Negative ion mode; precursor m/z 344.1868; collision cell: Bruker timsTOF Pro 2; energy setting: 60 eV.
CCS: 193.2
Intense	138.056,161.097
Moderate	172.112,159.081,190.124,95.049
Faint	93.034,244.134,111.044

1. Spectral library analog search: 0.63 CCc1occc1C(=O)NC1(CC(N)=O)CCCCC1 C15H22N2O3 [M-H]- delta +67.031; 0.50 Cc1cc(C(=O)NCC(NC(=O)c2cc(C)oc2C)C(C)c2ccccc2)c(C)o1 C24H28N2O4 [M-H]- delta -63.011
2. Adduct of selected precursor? [M-H]-
3. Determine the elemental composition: C20H27NO4
4. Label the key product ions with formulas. 190.124 C12H16NO-, 172.112 C12H14N-, 161.097 C11H13O-, 159.081 C11H11O-, 138.056 C7H8NO2-
5. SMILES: COc1ccccc1C1(CNC(=O)C2CCC(C(=O)O)C2)CCCC1
